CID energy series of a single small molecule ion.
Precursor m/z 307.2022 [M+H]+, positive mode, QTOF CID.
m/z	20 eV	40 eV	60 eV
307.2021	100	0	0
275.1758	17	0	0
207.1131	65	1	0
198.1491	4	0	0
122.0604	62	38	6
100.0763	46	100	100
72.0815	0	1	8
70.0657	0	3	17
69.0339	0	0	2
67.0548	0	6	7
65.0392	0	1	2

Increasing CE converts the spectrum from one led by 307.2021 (C17H27N2O3+) to one led by 100.0763 (C5H10NO+).
1. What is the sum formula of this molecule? C17H26N2O3
2. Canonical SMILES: COC1CCCC1C1COCCN1Cc1ncc(C2CC2)o1
